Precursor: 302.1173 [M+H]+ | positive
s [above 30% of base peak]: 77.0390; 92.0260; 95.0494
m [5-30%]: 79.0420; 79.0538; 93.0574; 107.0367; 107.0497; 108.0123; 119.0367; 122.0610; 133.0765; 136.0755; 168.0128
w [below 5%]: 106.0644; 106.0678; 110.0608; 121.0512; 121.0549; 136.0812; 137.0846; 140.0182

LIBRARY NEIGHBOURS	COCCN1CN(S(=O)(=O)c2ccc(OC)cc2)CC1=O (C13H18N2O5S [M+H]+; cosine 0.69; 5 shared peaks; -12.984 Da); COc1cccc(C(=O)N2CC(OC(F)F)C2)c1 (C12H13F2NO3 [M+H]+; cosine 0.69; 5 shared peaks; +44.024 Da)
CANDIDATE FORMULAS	C12H25ClFNS2 (-0.2 ppm), C12H19N3O4S (+1.3 ppm), C8H12F5N7 (+8.6 ppm); 44 CHNOPSFCl formulas within 10 ppm
FORMULA	C12H19N3O4S
FRAGMENTS	95.0494 C6H7O+; 79.0420 C5H5N+; 77.0390 C6H5+
SMILES	COc1cccc(NC(=O)CN(C)S(=O)(=O)N(C)C)c1
INSTRUMENT	Bruker timsTOF Pro 2
COLLISION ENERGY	60 eV
CCS	166.7
